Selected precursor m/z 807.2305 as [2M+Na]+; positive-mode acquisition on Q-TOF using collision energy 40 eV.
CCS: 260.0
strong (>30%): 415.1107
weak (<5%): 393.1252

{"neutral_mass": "392.1209", "formula": "C17H15F3N6O2"}
